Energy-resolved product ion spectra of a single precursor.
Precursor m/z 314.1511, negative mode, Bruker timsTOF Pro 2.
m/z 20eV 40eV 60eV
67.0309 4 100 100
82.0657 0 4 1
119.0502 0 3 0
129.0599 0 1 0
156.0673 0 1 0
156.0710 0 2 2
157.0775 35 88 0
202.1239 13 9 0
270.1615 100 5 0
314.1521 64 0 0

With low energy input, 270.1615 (C16H20N3O-) is the prominent product ion; with high energy input, 67.0309 (C3H3N2-) is.
1. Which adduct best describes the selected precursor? [M-H]-
2. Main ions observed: 270.1615 C16H20N3O-, 202.1239 C13H16NO-, 157.0775 C10H9N2-, 67.0309 C3H3N2-
3. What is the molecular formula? C17H21N3O3
4. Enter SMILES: CCC(C)C(NC(=O)c1ccc(Cn2cccn2)cc1)C(=O)O
